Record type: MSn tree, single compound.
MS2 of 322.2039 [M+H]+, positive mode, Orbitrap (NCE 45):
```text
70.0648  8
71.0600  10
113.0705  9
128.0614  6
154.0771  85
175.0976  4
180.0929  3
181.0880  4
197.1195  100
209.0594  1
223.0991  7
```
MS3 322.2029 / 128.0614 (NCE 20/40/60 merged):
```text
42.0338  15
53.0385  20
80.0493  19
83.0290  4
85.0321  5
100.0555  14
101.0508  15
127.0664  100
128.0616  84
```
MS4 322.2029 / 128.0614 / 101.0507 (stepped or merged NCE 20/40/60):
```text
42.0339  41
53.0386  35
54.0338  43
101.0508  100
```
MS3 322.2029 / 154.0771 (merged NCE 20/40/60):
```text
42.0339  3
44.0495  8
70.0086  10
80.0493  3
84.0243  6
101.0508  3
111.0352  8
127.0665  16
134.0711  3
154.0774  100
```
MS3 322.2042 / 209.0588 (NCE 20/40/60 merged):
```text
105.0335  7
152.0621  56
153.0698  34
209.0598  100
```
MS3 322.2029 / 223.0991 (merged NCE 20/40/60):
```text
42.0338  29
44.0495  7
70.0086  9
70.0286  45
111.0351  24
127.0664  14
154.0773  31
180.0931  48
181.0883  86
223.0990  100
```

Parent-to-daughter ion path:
C16H25FN5O+, minus C11H18N2O gives C5H7FN3+, minus CHN gives C4H6FN2+
C16H25FN5O+, minus C9H16N2O gives C7H9FN3+
C16H25FN5O+, minus C6H13N gives C10H12FN4O+
Formula: C16H24FN5O
Smiles: Cc1ncnc(N2CCN(C(=O)NC3CCCCC3)CC2)c1F
